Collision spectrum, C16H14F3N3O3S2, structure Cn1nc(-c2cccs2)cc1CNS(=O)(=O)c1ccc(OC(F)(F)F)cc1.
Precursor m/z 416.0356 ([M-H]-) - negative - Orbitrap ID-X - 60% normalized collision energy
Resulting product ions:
[54.0343(0.27);56.9798(0.05);63.9618(0.04) O2S-;64.9696(0.25) HO2S-;84.9900(1.00);107.9906(0.47);163.0325(0.05);224.9827(0.23)]
